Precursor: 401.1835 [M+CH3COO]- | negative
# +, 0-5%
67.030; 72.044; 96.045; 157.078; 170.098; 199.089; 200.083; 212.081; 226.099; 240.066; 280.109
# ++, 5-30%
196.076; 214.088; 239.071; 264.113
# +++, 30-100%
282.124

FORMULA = C18H22N4O3
FRAGMENTS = 282.124 C16H16N3O2-; 264.113 C16H14N3O-; 214.088 C13H12NO2-
RDBE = 10
SMILES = CNC(=O)c1ccc(CN(CC(=O)Nc2cc(C)on2)C2CC2)cc1
INSTRUMENT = Bruker timsTOF Pro 2
COLLISION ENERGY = 40 eV
CCS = 203.7
